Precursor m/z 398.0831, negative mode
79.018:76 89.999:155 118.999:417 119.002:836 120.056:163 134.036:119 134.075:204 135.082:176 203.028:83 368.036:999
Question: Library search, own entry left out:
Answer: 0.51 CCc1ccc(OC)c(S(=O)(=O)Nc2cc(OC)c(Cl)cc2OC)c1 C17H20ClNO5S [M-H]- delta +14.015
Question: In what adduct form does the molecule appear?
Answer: [M-H]-
Question: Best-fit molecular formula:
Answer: C18H22ClNO5S
Question: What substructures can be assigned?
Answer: methoxy, aniline nitrogen, sulfonamide, benzene ring, aryl chloride
Question: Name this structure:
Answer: N-(4-chloro-2,5-dimethoxyphenyl)-2-methoxy-5-(propan-2-yl)benzene-1-sulfonamide
Question: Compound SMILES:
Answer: COc1cc(NS(=O)(=O)c2cc(C(C)C)ccc2OC)c(OC)cc1Cl
Question: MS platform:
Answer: Bruker timsTOF Pro 2
Question: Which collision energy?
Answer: 60 eV
Question: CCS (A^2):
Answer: 190.3
